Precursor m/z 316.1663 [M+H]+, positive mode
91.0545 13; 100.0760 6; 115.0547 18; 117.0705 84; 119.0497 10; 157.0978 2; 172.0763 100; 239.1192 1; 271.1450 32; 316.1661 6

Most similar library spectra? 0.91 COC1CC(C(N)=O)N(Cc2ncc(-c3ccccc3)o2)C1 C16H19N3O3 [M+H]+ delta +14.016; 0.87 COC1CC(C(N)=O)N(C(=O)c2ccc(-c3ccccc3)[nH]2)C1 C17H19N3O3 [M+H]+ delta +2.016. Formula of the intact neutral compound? C17H21N3O3. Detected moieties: amide, methoxy, tertiary amine, benzene ring, pyrrolidine. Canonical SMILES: COC1CC(C(N)=O)N(Cc2ncc(-c3ccc(C)cc3)o2)C1. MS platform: Bruker timsTOF Pro 2. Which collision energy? 20/40/60 eV combined. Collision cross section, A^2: 178.4.
